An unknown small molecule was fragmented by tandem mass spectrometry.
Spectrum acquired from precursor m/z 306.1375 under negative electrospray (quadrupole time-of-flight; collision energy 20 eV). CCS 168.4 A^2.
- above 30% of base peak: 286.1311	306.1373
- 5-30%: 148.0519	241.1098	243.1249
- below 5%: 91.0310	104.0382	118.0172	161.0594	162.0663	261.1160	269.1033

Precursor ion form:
[M-H]-
What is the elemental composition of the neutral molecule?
C14H18FN5O2
Structure, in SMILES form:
CN(CC1CC(F)CN1CC(N)=O)C(=O)c1cc(C#N)c[nH]1
